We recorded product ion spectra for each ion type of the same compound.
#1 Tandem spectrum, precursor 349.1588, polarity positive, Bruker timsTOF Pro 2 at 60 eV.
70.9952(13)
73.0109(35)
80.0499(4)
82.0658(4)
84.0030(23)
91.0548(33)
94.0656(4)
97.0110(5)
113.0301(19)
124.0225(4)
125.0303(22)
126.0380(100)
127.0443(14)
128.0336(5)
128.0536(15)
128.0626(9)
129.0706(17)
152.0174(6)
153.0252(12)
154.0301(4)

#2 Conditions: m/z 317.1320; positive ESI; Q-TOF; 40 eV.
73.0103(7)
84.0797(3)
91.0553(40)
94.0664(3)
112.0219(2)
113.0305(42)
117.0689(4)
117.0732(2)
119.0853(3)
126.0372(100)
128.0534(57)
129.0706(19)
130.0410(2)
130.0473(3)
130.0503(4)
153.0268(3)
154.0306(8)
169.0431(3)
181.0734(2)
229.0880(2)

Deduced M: 348.1515 from 349.1588 as [M+H]+; 348.1509 from 317.1320 as [M+H-CH3OH]+.
Question: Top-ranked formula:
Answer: C18H24N2O3S
Question: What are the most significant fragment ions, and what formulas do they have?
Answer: from the [M+H]+ precursor, 129.0706 C10H9+, 126.0380 C6H8NS+, 125.0303 C6H7NS+, 113.0301 C5H7NS+, 91.0548 C7H7+
Question: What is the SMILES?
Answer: COC(C)c1nc(C)c(C(=O)NC(C)C(O)Cc2ccccc2)s1
Question: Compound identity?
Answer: N-(3-hydroxy-4-phenylbutan-2-yl)-2-(1-methoxyethyl)-4-methyl-1,3-thiazole-5-carboxamide
